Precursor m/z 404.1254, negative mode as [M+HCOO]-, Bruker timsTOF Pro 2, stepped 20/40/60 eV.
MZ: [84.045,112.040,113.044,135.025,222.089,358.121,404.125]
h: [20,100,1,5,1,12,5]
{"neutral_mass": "359.1281", "formula": "C18H18FN3O4", "smiles": "c1ccc2cc(C(=O)N3CC(N4CC(C(=O)NC)CC4=O)C3)oc2c1F"}
